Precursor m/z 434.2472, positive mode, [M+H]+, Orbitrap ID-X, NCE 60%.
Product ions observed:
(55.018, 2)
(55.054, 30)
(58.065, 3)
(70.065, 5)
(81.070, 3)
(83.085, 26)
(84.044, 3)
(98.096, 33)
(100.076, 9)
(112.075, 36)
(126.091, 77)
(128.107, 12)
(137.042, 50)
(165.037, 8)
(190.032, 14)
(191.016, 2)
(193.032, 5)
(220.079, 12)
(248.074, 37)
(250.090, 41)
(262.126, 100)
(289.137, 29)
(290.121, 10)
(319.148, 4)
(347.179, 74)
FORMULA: C23H35N3O3S
RDBE: 8
NAME: 2-(AZEPANE-1-CARBONYL)-N-[3-(MORPHOLIN-4-YL)PROPYL]-4,5,6,7-TETRAHYDRO-1-BENZOTHIOPHENE-5-CARBOXAMIDE
SMILES: O=C(NCCCN1CCOCC1)C1CCc2sc(C(=O)N3CCCCCC3)cc2C1
